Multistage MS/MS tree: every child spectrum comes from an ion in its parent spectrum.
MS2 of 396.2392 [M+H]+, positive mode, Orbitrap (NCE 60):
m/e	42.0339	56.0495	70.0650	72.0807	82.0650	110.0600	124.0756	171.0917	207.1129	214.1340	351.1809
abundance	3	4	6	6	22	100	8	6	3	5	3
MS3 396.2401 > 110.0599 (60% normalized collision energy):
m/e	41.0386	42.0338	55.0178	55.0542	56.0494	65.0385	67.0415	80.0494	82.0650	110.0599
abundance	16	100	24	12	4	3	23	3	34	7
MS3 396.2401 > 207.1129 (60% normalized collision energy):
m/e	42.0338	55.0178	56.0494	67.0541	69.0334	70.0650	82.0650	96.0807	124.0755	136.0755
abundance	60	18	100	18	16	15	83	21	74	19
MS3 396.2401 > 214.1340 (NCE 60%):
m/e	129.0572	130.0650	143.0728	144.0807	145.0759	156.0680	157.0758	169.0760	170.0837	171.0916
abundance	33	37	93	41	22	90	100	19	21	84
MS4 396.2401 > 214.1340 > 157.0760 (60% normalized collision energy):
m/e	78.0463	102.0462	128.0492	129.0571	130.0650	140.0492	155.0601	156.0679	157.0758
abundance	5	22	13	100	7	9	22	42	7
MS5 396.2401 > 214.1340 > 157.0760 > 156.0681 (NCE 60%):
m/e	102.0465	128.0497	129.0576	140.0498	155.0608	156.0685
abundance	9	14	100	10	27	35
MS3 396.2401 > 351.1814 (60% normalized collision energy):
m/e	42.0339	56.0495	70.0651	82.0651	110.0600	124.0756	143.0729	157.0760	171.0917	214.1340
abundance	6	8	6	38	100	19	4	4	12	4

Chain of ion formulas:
C22H30N5O2+ -(C16H22N4O)-> C6H8NO+
C22H30N5O2+ -(C11H15N3)-> C11H15N2O2+
C22H30N5O2+ -(C9H14N2O2)-> C13H16N3+ -(C3H7N)-> C10H9N2+ -(H)-> C10H8N2+
C22H30N5O2+ -(C2H7N)-> C20H23N4O2+
Formula: C22H29N5O2
Give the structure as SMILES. CN(C)CCN1CC(C(=O)N2CCN(c3ccnc4ccccc34)CC2)CC1=O
